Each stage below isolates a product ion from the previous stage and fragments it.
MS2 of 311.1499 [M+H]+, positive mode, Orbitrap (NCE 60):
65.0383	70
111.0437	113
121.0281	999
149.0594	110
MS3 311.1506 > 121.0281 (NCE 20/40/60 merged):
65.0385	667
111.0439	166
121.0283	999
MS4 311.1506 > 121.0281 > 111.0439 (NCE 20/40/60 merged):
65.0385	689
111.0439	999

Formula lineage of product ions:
C17H19N4O2+ -(C10H14N4)-> C7H5O2+
- Which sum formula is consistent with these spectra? C17H18N4O2
- Structure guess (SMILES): CCOc1ccc(C(=O)Nc2nc3cccnc3n2CC)cc1
